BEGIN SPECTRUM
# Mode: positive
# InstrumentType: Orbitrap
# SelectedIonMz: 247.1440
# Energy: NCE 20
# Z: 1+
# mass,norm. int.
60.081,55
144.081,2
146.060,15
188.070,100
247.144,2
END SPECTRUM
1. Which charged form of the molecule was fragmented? [M]+
2. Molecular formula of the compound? C14H19N2O2+
3. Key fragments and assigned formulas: 188.070 C11H10NO2+, 60.081 C3H10N+
4. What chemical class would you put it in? Organic acids and derivatives > Carboxylic acids and derivatives > Amino acids, peptides, and analogues
5. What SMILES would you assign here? C[N+](C)(C)C(Cc1c[nH]c2ccccc12)C(=O)O
6. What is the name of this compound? Hypaphorine
7. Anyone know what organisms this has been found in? Erythrina suberosa, Pisolithus tinctorius, Pisolithus arhizus and 10 more
